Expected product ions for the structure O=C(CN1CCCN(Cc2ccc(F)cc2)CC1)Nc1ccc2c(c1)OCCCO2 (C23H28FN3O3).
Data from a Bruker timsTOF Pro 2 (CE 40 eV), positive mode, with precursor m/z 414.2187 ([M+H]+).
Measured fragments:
221.146 100 C13H18FN2+
109.045 70 C7H6F+
178.093 28
113.108 23 C6H13N2+
414.218 20 C23H29FN3O3+
152.088 14 C9H11FN+
164.088 13 C10H11FN+
85.076 13 C4H9N2+
CCS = 199.8
